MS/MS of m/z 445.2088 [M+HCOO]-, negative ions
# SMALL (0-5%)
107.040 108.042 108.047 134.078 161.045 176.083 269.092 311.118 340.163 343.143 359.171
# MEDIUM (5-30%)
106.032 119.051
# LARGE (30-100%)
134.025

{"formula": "C21H28N4O4", "smiles": "C(CN1CCC(OC)(c2nc(C3CC3)no2)CC1)C(=O)Nc1ccc(OC)cc1", "instrument": "Bruker timsTOF Pro 2", "collision_energy": "60 eV", "ccs": "216.2"}
